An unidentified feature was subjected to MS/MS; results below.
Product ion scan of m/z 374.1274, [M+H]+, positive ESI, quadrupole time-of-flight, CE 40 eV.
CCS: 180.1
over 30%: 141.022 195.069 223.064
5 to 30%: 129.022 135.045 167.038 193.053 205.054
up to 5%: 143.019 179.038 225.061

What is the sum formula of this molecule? C19H20ClN3O3. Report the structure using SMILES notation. O=C(O)c1cccc(CNC(=O)C2CCN(c3ccc(Cl)cn3)CC2)c1.
